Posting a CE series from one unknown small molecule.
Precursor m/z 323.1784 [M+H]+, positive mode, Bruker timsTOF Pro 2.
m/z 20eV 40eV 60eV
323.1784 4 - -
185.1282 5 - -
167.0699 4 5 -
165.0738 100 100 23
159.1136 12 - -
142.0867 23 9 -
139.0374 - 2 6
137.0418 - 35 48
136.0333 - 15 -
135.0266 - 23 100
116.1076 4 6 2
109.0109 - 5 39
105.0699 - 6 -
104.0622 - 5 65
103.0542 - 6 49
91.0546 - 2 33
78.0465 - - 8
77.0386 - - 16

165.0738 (C10H13S+) dominates at low energy and 135.0266 (C8H7S+) at high energy.
Which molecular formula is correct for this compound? C17H26N2O2S. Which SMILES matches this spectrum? CCSc1ccc(C(C)NC(=O)N2CCC(CO)CC2)cc1.
